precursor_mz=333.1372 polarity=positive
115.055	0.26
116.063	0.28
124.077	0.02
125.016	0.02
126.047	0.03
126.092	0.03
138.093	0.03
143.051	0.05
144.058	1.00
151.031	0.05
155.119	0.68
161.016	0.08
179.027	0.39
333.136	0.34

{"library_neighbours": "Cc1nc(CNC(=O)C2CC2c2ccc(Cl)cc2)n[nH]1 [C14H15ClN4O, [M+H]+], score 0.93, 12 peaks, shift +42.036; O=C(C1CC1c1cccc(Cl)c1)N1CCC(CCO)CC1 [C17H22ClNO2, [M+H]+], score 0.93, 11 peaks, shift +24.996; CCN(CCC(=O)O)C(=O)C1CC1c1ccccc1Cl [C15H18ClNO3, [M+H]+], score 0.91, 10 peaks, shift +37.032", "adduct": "[M+H]+", "formula": "C18H21ClN2O2", "precursor_ion": "C18H22ClN2O2+", "fragments": "179.027 C10H8ClO+; 161.016 C10H6Cl+; 155.119 C8H15N2O+; 151.031 C9H8Cl+; 143.051 C10H7O+; 116.063 C9H8+; 115.055 C9H7+", "smiles": "O=C1C2CCCN(C(=O)C3CC3c3cccc(Cl)c3)C2CN1C", "instrument": "Bruker timsTOF Pro 2", "collision_energy": "20/40/60 eV combined", "ccs": "187.2"}
